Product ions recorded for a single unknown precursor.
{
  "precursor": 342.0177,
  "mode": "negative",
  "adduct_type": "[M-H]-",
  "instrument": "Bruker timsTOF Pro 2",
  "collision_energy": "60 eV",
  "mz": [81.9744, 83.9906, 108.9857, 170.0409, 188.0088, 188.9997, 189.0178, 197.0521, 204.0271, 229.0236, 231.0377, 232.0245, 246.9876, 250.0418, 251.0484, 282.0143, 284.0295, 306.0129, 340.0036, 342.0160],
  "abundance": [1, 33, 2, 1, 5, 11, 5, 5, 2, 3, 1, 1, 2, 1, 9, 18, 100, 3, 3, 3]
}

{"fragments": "83.9906 C3H2NS-", "formula": "C16H10FN3OS2", "rdbe": "13", "groups": "benzene ring; thiophene; pyrimidine; aryl fluoride", "smiles": "Cc1sc2nc(-c3ccsn3)[nH]c(=O)c2c1-c1ccc(F)cc1"}
